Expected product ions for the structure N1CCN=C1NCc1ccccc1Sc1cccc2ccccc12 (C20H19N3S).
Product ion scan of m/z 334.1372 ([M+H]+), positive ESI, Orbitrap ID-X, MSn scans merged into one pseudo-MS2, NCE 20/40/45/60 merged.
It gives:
{"peaks": [[115.0541,9],[187.0543,3],[189.0699,10],[211.0544,5],[213.0700,25],[214.0779,7],[215.0856,100],[216.0934,18],[234.0499,4,"C16H10S+"],[247.0576,54,"C17H11S+"],[249.0732,9,"C17H13S+"],[334.1371,23,"C20H20N3S+"]]}
